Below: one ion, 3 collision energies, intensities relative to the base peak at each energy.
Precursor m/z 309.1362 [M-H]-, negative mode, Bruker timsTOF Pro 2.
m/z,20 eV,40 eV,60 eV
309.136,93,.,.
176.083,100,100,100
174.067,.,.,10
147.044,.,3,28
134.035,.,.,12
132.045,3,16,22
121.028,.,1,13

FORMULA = C17H18N4O2
SMILES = Cc1ccc2oc(C(=O)Nc3cc(C4CCCC4)[nH]n3)cc2n1
